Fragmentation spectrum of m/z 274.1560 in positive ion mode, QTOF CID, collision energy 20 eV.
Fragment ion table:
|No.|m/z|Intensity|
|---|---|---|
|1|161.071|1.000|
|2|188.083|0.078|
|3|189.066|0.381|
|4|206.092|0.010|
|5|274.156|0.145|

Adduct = [M+H]+
Formula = C15H19N3O2
Smiles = Cn1c(=O)n(CC(=O)NC2CCCC2)c2ccccc21
